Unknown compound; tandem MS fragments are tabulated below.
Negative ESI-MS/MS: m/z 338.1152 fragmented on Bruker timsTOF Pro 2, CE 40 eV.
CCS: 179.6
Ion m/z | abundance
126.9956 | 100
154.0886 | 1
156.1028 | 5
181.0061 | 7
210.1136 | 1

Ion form [M-H]-; neutral M computed as 338.1152 + 1.0073 = 339.1225.
Of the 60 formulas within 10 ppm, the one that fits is C17H22ClNO4 (-3.7 ppm, RDBE 7).
Fragment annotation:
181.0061 C9H6ClO2-, loss of C8H15NO2
156.1028 C8H14NO2-, loss of C9H7ClO2
126.9956 C6H4ClO-, loss of C11H17NO3
The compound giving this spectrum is 3-{1-[2-(2-chlorophenoxy)propanoyl]piperidin-3-yl}propanoic acid, C17H22ClNO4, SMILES CC(Oc1ccccc1Cl)C(=O)N1CCCC(CCC(=O)O)C1.
